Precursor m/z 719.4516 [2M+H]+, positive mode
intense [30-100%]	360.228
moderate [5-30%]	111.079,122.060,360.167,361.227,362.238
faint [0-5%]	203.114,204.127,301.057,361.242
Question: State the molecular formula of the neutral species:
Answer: C20H29N3O3
Question: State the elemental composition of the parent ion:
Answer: C40H59N6O6+
Question: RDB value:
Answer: 8
Question: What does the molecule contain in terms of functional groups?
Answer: amide; tertiary amine; morpholine; pyrrolidine
Question: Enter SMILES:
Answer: CC1CN(C(=O)C2CC2C)CC2(CCN(Cc3coc(C4CC4)n3)C2)O1
Question: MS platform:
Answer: Bruker timsTOF Pro 2
Question: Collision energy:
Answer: 20/40/60 eV combined
Question: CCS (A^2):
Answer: 265.0
